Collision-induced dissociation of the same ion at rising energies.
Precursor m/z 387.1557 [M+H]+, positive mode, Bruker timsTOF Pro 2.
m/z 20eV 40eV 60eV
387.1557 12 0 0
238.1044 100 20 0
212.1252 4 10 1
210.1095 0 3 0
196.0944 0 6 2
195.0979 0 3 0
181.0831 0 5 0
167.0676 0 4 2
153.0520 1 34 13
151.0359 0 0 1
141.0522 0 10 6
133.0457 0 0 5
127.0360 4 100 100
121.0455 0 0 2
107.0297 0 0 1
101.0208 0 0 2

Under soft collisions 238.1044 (C13H14F2NO+) leads; under hard collisions 127.0360 (C7H5F2+) leads.
Elemental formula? C18H24F2N2O3S
Structure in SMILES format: CC1CS(=O)(=O)CC1NC(=O)N1CCC(Cc2c(F)cccc2F)CC1
